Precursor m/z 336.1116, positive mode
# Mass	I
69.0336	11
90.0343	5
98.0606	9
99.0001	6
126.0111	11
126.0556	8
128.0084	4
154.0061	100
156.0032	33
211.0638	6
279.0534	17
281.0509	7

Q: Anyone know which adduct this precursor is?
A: [M+H]+
Q: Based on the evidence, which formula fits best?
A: C16H18ClN3O3
Q: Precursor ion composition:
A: C16H19ClN3O3+
Q: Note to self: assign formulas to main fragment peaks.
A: 279.0534 C13H12ClN2O3+, 211.0638 C10H12ClN2O+, 154.0061 C7H5ClNO+, 126.0556 C6H8NO2+, 126.0111 C6H5ClN+, 98.0606 C5H8NO+, 90.0343 C6H4N+, 69.0336 C4H5O+
Q: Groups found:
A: amide; benzene ring; aryl chloride
Q: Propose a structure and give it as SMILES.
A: O=C(CNC(=O)C1CC1)Nc1ccc(C(=O)NC2CC2)c(Cl)c1
Q: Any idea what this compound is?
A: 2-chloro-N-cyclopropyl-4-[2-(cyclopropylformamido)acetamido]benzamide
Q: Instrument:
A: Bruker timsTOF Pro 2
Q: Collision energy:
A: 20/40/60 eV combined
Q: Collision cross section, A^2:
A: 184.1
